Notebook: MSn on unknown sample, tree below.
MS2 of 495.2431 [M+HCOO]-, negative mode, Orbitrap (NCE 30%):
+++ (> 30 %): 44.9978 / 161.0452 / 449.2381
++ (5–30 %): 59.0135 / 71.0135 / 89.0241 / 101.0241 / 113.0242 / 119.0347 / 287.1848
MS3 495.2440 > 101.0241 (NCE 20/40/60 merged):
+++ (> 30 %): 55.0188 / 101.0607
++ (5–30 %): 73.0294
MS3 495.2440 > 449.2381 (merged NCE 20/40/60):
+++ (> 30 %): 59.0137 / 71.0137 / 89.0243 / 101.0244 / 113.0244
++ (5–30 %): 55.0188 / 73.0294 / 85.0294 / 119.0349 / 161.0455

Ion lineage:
C22H39O12- -(C18H34O9)-> C4H5O3-
C22H39O12- -(CH2O2)-> C21H37O10-
formula	C21H38O10
name	Atractyloside B
smiles	CC(C)(OC1OC(CO)C(O)C(O)C1O)C1CCC(O)(CO)C2CC(O)C(C)(O)C2C1
main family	Asteraceae
